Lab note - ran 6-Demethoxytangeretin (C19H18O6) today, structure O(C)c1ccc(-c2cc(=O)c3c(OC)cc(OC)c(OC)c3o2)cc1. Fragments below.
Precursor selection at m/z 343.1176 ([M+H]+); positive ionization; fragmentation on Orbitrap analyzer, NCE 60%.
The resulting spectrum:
# +++, over 30%
313.0721 [C17H13O6+] 285.0771 [C16H13O5+] 199.0241 181.0135 153.0183 [C7H5O4+] 135.0441 133.0648
# ++, 5 to 30%
284.0695 [C16H12O5+] 257.0818 243.0660 171.0291 125.0233
